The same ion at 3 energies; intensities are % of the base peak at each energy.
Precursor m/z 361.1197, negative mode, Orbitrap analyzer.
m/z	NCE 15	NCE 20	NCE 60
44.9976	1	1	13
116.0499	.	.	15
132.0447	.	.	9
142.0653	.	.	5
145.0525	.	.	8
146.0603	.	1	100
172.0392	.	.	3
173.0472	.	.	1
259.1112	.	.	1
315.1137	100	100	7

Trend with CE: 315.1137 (C20H15N2O2-) dominant early, 146.0603 (C9H8NO-) dominant late.
Precursor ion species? [M+HCOO]-. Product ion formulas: 315.1137 C20H15N2O2-; 146.0603 C9H8NO-; 116.0499 C8H6N-. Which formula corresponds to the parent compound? C20H16N2O2. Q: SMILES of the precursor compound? Cc1ccc2onc(CC(=O)Nc3ccc4ccccc4c3)c2c1.
